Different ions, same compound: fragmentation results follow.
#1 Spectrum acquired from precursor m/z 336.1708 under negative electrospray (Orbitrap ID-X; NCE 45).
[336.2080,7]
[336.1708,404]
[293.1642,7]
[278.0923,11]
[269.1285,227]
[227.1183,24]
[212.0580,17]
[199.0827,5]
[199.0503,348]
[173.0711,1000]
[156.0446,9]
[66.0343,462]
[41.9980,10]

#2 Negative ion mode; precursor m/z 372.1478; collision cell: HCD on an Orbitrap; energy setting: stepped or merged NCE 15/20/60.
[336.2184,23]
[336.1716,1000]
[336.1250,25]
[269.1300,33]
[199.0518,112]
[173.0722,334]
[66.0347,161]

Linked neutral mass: 337.1781 from 336.1708 as [M-H]-, 337.1784 from 372.1478 as [M+Cl]-
Formula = C20H23N3O2
Fragments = from the [M-H]- precursor, 269.1285 C16H17N2O2-; 199.0503 C11H7N2O2-; 173.0711 C10H9N2O-; 66.0343 C4H4N-
Smiles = Cc1cc(=O)[nH]c2cc(NC(=O)C(CC(C)C)n3cccc3)ccc12
